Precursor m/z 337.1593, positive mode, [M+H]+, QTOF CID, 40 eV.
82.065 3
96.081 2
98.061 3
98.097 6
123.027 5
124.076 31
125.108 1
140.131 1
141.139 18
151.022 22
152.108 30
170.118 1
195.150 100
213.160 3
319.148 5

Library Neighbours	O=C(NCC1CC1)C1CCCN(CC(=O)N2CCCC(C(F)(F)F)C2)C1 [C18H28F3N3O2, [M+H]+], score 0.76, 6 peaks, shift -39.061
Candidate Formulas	C17H21F5O (+2.3 ppm), C17H24N2O3S (+3.7 ppm), C10H24F3N4O3P (-5.3 ppm); 47 CHNOPSFCl formulas within 10 ppm
Formula	C17H24N2O3S
Precursor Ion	C17H25N2O3S+
Smiles	CC(C)(O)CN1CCN(C(=O)C2CSc3ccccc3O2)CC1
